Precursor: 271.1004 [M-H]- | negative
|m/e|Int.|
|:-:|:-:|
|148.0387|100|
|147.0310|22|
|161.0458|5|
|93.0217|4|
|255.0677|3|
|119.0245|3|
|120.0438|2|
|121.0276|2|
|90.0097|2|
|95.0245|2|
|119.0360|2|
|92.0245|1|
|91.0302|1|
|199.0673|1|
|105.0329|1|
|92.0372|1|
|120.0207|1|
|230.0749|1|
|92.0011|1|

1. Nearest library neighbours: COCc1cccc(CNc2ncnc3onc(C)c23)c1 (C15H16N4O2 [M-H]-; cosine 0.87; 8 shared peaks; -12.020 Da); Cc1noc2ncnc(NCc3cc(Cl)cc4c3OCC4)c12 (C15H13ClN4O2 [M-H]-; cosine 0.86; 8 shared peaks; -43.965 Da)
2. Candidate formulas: C14H13FN4O (+1.2 ppm), C8H15F3N4O3 (-7.2 ppm), C9H22ClN2O3P (+7.4 ppm); 28 CHNOPSFCl formulas within 10 ppm
3. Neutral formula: C14H13FN4O
4. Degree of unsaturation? 10
5. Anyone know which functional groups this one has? benzene ring, pyrimidine, aryl fluoride
6. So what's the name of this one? N-[(4-fluoro-3-methylphenyl)methyl]-3-methyl-[1,2]oxazolo[5,4-d]pyrimidin-4-amine
7. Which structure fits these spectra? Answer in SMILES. Cc1cc(CNc2ncnc3onc(C)c23)ccc1F
8. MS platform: Bruker timsTOF Pro 2
9. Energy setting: 40 eV
10. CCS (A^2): 163.4
